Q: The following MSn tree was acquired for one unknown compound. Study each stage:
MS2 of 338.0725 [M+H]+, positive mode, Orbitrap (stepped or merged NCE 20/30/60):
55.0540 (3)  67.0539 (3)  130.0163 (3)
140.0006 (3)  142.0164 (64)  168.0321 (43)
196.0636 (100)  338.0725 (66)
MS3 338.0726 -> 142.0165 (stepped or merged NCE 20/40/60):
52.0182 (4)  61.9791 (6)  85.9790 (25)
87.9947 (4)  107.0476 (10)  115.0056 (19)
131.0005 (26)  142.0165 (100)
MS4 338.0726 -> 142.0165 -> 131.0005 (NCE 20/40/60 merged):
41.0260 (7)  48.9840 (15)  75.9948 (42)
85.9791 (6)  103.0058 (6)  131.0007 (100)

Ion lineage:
C15H17ClN3O2S+ -(C10H12O2S)-> C5H5ClN3+
FORMULA: C15H16ClN3O2S
SMILES: O=S(=O)(c1ccccc1)C1CCN(c2ncc(Cl)cn2)CC1
NAME: 2-[4-(Benzenesulfonyl)piperidin-1-yl]-5-chloropyrimidine
